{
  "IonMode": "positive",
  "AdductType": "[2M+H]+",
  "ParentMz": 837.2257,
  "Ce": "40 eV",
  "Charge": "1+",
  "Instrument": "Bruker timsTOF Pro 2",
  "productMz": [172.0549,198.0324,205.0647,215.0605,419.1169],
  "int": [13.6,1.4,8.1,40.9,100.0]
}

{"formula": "C17H18F4N4O2S", "rdbe": "9", "groups": "urea, benzene ring, trifluoromethyl, aryl fluoride", "smiles": "c1cc(C(C)(C)NC(=O)Nc2nnc(C3CCCO3)s2)cc(C(F)(F)F)c1F"}
